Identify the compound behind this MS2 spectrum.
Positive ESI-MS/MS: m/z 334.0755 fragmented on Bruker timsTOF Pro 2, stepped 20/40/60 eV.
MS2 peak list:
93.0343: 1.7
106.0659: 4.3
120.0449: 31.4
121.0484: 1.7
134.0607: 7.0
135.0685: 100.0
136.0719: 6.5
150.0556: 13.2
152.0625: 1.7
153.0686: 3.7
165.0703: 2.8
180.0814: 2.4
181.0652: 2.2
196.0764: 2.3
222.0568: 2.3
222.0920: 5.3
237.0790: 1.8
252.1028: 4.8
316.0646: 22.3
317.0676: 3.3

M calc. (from [M+H]+): 334.0755 - 1.0073 = 333.0682 Da
76 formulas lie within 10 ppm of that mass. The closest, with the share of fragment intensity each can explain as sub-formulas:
C9H12F5N5OS -0.1 ppm, 98%
C9H15N7O3S2 +1.3 ppm, 98%
C16H15NO5S +3.4 ppm, 98%
Fragment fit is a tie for C16H15NO5S and C9H15N7O3S2. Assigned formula C16H15NO5S (+3.4 ppm, RDBE 10).
Identify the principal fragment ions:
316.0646 C16H14NO4S+, loss of water (H2O)
135.0685 C8H9NO+, loss of C8H7O4S
134.0607 C8H8NO+, loss of C8H8O4S
120.0449 C7H6NO+, loss of C9H10O4S
106.0659 C7H8N+, loss of C9H8O5S
Substructure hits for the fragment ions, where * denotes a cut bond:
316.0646 *C(=O)c1cc(C)ccc1S(=O)(=O)N1CCOc2ccccc21
135.0685 *N1CCOc2ccccc21
134.0607 *N1CCOc2ccccc21
Pretty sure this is Cc1ccc(S(=O)(=O)N2CCOc3ccccc32)c(C(=O)O)c1 - formula checks out as C16H15NO5S.
